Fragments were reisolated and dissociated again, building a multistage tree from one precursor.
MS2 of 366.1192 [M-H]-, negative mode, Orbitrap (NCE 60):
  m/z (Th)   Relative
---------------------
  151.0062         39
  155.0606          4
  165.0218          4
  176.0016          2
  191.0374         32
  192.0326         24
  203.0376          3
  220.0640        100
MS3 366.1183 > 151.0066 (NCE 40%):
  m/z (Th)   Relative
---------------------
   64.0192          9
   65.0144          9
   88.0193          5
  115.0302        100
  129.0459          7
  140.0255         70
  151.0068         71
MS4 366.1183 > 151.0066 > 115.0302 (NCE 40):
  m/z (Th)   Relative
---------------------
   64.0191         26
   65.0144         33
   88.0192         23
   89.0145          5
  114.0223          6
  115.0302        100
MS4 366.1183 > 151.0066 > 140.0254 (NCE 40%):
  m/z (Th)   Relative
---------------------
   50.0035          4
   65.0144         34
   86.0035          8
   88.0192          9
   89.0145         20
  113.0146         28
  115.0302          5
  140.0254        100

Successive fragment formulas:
C18H19ClF2N3O- -(C11H15F2NO)-> C7H4ClN2- -(ClH)-> C7H3N2-
1. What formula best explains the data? C18H20ClF2N3O
2. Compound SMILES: N1(C(=O)C2CCC(F)(F)CC2)CCCC1c1nc2ccc(Cl)cc2[nH]1
